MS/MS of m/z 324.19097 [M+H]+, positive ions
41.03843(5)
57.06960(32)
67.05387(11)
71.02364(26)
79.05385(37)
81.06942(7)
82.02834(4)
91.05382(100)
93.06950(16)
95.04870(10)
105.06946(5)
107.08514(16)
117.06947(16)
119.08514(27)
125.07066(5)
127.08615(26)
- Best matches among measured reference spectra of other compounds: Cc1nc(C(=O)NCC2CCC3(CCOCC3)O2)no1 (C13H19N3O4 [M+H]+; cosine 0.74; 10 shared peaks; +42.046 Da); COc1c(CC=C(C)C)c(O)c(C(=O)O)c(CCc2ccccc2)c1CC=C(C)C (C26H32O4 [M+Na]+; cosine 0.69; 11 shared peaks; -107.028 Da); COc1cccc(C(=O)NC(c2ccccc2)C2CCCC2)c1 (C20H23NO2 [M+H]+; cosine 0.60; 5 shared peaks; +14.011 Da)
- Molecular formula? C16H25N3O4
- Precursor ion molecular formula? C16H26N3O4+
- Formula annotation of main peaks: 127.08615 C6H11N2O+, 119.08514 C9H11+, 91.05382 C7H7+, 79.05385 C6H7+, 57.06960 C4H9+
- Structure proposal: CC(C)(C)c1nnc(C(=O)NCC2CCC3(CCOCC3)O2)o1
- Instrument: Orbitrap ID-X
- CE: NCE 60
